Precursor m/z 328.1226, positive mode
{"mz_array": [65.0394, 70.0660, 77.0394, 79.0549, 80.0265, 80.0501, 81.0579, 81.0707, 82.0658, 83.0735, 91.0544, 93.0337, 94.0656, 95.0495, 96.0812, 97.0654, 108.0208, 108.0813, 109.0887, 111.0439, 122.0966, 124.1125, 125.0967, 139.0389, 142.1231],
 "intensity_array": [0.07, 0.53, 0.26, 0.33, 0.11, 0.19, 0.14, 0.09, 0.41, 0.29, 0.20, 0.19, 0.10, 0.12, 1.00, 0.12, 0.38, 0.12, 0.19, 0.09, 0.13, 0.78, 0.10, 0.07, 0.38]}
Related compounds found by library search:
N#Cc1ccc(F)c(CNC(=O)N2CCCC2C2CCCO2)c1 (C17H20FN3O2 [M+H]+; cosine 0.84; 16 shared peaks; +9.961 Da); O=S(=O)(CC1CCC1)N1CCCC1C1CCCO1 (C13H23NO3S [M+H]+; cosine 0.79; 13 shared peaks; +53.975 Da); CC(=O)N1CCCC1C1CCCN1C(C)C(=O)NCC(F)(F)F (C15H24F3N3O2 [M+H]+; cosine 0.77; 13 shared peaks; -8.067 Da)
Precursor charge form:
[M+H]+
What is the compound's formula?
C15H21NO5S
Main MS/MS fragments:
142.1231 C8H16NO+, 124.1125 C8H14N+, 96.0812 C6H10N+, 82.0658 C5H8N+, 70.0660 C4H8N+
Diagnostic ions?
77.0394 = phenyl; 70.0660 = pyrrolinium (proline/pyrrolidine immonium)
SMILES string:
COc1cccc(O)c1S(=O)(=O)N1CCCC1C1CCCO1
MS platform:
Bruker timsTOF Pro 2
Energy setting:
60 eV
